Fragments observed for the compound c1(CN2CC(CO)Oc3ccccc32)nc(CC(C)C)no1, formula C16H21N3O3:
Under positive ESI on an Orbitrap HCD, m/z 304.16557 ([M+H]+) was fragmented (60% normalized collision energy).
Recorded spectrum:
# Peak m/z,Abund (%),Ion
94.06475,88,C6H8N+
95.04876,32,C6H7O+
120.04399,15,C7H6NO+
122.05963,100,C7H8NO+
134.05955,12,C8H8NO+
147.06746,59,C9H9NO+
160.07532,14,C10H10NO+
178.08601,17,C10H12NO2+
